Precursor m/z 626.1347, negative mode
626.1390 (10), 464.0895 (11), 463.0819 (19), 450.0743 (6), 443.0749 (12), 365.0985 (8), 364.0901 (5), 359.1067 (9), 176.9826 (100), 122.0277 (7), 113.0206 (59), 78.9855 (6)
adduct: [M-H]-
formula: C29H27F2N5O5S2
fragments: 176.9826 C6H3F2O2S-, 122.0277 C3H8NO2S-, 113.0206 C6H3F2-
rdbe: 18
smiles: COc1ncc(-c2ccc3nccc(C#CCN4CCN(S(C)(=O)=O)CC4)c3c2)cc1NS(=O)(=O)c1ccc(F)cc1F
instrument: Orbitrap ID-X
collision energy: NCE 45
